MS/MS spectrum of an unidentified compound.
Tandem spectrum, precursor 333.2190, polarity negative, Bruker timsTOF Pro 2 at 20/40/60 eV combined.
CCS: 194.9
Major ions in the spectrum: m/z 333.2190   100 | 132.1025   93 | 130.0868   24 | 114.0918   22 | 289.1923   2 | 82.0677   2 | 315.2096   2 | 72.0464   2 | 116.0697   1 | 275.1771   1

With [M-H]- as the ion type, we get M = 333.2190 + 1.0073 = 334.2263.
Neutral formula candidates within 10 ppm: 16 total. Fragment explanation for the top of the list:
C16H31FN2O4 -1.5 ppm, 97%
C19H30N2O3 +1.9 ppm, 96%
C13H31N6O2P +5.0 ppm, 97%
C12H27FN8O2 +6.5 ppm, 97%
Parsimony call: C19H30N2O3 (+1.9 ppm, RDBE 6) beats C16H31FN2O4, which covers the fragments equally but needs more heteroatom kinds.
Here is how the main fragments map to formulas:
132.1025 C6H14NO2-, loss of C13H15NO
130.0868 C6H12NO2-, loss of C13H17NO
114.0918 C6H12NO-, loss of C13H17NO2
The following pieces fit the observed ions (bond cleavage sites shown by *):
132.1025 *N(CC(C)O)C(C)CO
130.0868 *N(CC(C)O)C(C)CO
What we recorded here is 3-(1-hydroxypropan-2-yl)-3-(2-hydroxypropyl)-1-(4-phenylcyclohexyl)urea, with formula C19H30N2O3 and SMILES CC(O)CN(C(=O)NC1CCC(c2ccccc2)CC1)C(C)CO.
